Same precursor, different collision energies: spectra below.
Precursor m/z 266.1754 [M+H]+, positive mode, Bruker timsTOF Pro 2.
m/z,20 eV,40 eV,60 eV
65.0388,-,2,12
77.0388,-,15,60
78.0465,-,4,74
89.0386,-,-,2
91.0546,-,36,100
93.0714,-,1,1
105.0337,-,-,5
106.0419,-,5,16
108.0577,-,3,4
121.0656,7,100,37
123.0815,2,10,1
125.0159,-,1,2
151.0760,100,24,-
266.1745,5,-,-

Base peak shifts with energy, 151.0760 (C9H11O2+) first, then 91.0546 (C7H7+) at the top of the ramp.
Question: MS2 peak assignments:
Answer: 151.0760 C9H11O2+, 121.0656 C8H9O+, 106.0419 C7H6O+, 91.0546 C7H7+, 78.0465 C6H6+, 77.0388 C6H5+, 65.0388 C5H5+
Question: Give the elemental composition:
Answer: C15H23NO3
Question: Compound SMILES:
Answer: COc1ccc(OC)c(CNC2CCC(O)CC2)c1
